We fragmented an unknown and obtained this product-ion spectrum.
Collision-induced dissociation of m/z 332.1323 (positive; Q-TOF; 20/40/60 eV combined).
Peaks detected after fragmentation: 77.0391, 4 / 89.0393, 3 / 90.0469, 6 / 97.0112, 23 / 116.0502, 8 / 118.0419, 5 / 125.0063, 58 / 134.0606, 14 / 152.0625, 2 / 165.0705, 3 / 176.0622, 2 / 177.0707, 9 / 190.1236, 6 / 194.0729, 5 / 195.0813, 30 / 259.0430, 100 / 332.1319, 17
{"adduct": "[M+H]+", "formula": "C18H21NO3S", "groups": "amide, sulfone, benzene ring", "smiles": "CC(C)CNC(=O)c1ccccc1CS(=O)(=O)c1ccccc1"}
